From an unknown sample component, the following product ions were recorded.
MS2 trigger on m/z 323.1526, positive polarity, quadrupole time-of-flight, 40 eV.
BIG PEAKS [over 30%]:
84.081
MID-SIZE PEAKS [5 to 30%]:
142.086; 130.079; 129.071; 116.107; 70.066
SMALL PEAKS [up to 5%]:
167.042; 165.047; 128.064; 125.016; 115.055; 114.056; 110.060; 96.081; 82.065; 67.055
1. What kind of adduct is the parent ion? [M+H]+
2. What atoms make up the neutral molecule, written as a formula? C17H23ClN2O2
3. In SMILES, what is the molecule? COC1CCN(C(=O)NC2CC(c3cccc(Cl)c3)C2)CC1
